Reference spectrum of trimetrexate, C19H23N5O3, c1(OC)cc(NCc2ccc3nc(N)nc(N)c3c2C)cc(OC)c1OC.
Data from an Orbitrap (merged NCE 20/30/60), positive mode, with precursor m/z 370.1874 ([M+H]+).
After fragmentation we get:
145.076 8 | 146.084 9 | 170.071 17 | 187.098 100 | 188.083 3 | 188.106 15 | 370.187 24
